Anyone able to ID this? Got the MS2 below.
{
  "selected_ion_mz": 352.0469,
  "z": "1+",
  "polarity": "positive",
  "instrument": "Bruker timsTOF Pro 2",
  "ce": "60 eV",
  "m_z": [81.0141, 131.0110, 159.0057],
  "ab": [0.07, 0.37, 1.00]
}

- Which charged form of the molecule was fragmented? [M+H]+
- Assigned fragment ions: 159.0057 C7H2F3O+, 131.0110 C6H2F3+
- formula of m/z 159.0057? C7H2F3O+
- Single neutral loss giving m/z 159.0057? C9H8ClN3
- Neutral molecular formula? C16H9ClF3N3O
- RDBE: 12
- Which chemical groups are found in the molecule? amide; benzene ring; pyrazole; aryl fluoride; aryl chloride
- Best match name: N-[1-(4-chlorophenyl)-1H-pyrazol-5-yl]-2,4,6-trifluorobenzamide
- Putative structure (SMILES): O=C(Nc1ccnn1-c1ccc(Cl)cc1)c1c(F)cc(F)cc1F
